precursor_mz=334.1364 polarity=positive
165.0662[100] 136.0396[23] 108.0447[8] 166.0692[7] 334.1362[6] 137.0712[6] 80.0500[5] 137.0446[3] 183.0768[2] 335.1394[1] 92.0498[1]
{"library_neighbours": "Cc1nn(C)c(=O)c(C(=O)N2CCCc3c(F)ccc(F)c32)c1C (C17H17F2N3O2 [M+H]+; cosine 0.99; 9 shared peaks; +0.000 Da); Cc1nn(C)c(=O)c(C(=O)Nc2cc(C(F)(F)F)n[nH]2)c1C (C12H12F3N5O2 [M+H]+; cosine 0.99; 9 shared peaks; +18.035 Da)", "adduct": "[M+H]+", "formula": "C17H17F2N3O2", "precursor_ion": "C17H18F2N3O2+", "fragments": "165.0662 C8H9N2O2+; 137.0712 C7H9N2O+; 136.0396 C7H6NO2+; 108.0447 C6H6NO+", "smiles": "Cc1nn(C)c(=O)c(C(=O)N2CCCc3cc(F)c(F)cc32)c1C", "instrument": "Bruker timsTOF Pro 2", "collision_energy": "20/40/60 eV combined", "ccs": "168.1"}
